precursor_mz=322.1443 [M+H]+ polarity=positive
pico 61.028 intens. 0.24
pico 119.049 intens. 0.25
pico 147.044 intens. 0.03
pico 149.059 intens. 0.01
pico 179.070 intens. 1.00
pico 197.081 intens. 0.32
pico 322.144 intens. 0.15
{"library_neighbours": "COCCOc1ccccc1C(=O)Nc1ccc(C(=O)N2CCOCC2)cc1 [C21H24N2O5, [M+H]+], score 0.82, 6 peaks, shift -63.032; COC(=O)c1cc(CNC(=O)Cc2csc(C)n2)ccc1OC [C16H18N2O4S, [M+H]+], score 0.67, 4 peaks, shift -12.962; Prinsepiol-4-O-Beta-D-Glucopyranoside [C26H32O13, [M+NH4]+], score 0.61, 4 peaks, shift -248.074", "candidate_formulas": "C20H19NO3 (+1.7 ppm), C12H20F5NO3 (+2.1 ppm), C8H22F2N5O4P (-2.3 ppm), C9H22ClF2N5O3 (-2.8 ppm), C12H23F4NO2S (-4.8 ppm); 20 CHNOPSFCl formulas within 5 ppm", "formula": "C20H19NO3", "smiles": "c1cccc2c(NC(=O)c3ccccc3OCCOC)cccc12", "instrument": "Orbitrap ID-X", "collision_energy": "NCE 15"}
